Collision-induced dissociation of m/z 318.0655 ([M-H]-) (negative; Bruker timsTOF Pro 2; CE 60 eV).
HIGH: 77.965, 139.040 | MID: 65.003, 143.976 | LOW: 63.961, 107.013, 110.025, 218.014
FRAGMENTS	143.976 C4H2NO3S-, 139.040 C7H7O3-, 77.965 NO2S-, 65.003 C4HO-
FORMULA	C12H17NO7S
GROUPS	carboxylic acid, ester, methoxy, sulfonamide, furan
SMILES	COC(=O)c1cc(S(=O)(=O)NC(C)(C)CC(=O)O)oc1C
